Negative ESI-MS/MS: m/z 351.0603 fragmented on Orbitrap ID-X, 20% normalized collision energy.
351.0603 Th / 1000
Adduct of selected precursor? [M+Cl]-
Neutral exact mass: 316.0915
Based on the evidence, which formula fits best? C13H20N2O3S2
Identify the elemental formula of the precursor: C13H20ClN2O3S2-
